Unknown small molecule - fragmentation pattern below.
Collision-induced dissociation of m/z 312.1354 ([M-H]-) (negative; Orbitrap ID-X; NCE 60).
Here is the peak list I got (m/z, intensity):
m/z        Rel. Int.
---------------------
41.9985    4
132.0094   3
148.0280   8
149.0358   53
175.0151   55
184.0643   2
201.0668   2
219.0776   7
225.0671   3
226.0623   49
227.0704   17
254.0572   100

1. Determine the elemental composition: C17H19N3O3
2. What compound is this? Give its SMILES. COc1cc(NC(=O)c2cccnc2)ccc1NC(=O)C(C)C
3. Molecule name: N-[4-(isobutyrylamino)-3-methoxyphenyl]nicotinamide
